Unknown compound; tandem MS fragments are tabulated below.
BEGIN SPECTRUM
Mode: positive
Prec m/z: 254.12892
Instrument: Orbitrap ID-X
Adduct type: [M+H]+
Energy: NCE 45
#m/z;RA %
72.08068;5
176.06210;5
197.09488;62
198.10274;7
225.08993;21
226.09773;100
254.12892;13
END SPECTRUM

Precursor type [M+H]+; M(neutral) = 254.12892 - 1.0073 = 253.1216 Da.
For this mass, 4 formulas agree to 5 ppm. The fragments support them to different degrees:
C15H15N3O +0.5 ppm, 100%
C7H17ClFN7 -0.6 ppm, 63%
C7H19N5O3S +3.1 ppm, 3%
C12H16FN3O2 -4.0 ppm, 3%
Fragment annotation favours C15H15N3O, with a +0.5 ppm error and RDBE of 10.
Proposed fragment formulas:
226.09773 C13H12N3O+, loss of ethylene (C2H4)
225.08993 C13H11N3O+, loss of C2H5
198.10274 C12H12N3+, loss of C3H4O
Proposed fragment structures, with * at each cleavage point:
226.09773 *Oc1ccc2nc3cc(N)ccc3c(N)c2c1
225.08993 *Oc1ccc2nc3cc(N)ccc3c(N)c2c1
What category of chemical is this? Organoheterocyclic compounds > Quinolines and derivatives > Benzoquinolines
The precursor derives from Ethacridine (C15H15N3O), SMILES CCOc1ccc2nc3cc(N)ccc3c(N)c2c1.
